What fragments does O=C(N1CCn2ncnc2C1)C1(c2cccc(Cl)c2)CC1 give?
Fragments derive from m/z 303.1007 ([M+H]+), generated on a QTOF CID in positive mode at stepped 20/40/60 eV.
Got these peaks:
abundant (30-100%): 303.101 [C15H16ClN4O+] | less abundant (5-30%): 275.107 [C14H16ClN4+], 151.032 [C9H8Cl+], 125.016 [C7H6Cl+], 116.063 [C9H8+], 115.055 [C9H7+] | low abundance (0-5%): 151.062 [C6H7N4O+], 123.068
CCS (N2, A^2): 166.1
